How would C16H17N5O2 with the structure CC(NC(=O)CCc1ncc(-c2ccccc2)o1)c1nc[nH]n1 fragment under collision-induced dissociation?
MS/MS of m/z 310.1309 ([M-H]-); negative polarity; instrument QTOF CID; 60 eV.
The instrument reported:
+++ (30-100%): 94.042 [C4H4N3-]. ++ (5-30%): 77.040 [C6H5-]	111.069 [C4H7N4-]	153.058 [C11H7N-]	154.065 [C11H8N-]. + (0-5%): 66.036 [C4H4N-]	68.025 [C2H2N3-]	120.045	145.064	172.077 [C11H10NO-].
CCS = 173.8
